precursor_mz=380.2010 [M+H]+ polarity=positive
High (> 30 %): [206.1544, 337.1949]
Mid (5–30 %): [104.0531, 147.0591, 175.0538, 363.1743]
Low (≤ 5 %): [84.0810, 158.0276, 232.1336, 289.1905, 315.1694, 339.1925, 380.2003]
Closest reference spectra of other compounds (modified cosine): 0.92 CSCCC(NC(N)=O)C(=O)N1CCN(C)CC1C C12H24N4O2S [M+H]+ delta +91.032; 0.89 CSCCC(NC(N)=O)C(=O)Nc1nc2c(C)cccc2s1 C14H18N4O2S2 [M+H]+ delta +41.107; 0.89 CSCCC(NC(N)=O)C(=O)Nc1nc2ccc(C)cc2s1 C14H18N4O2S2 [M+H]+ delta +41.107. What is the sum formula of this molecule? C19H29N3O3S. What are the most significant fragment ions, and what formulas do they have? 363.1743 C19H27N2O3S+; 337.1949 C18H29N2O2S+; 315.1694 C18H23N2O3+; 206.1544 C13H20NO+; 175.0538 C6H11N2O2S+; 147.0591 C5H11N2OS+; 104.0531 C4H10NS+; 84.0810 C5H10N+. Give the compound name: {1-[4-(2,5-dimethylphenoxy)piperidin-1-yl]-4-(methylsulfanyl)-1-oxobutan-2-yl}urea. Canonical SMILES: CSCCC(NC(N)=O)C(=O)N1CCC(Oc2cc(C)ccc2C)CC1. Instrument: Bruker timsTOF Pro 2. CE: 20 eV. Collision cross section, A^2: 198.9.
